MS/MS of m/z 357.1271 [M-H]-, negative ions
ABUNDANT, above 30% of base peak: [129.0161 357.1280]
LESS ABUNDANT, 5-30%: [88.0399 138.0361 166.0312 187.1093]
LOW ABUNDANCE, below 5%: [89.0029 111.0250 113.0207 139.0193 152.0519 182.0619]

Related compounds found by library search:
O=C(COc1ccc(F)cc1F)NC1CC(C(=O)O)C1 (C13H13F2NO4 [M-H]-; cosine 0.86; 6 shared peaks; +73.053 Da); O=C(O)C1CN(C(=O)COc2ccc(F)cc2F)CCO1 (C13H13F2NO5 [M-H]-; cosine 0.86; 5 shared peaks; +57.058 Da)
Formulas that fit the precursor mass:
C16H20F2N2O5 (+1.0 ppm), C20H23O4P (+2.7 ppm), C19H19F5O (-3.4 ppm), C12H28ClN4O2PS (-4.3 ppm), C18H22F3O2P (+9.6 ppm); 94 CHNOPSFCl formulas within 10 ppm
Which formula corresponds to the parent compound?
C16H20F2N2O5
Peak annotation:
187.1093 C8H15N2O3-; 166.0312 C8H5FNO2-; 138.0361 C7H5FNO-; 129.0161 C6H3F2O-; 88.0399 C3H6NO2-
Mass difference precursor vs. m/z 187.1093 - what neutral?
C8H4F2O2
Structure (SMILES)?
CN(CC(=O)O)CC1CN(C(=O)COc2ccc(F)cc2F)CCO1
Instrument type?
Bruker timsTOF Pro 2
Which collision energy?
stepped 20/40/60 eV
CCS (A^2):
178.8
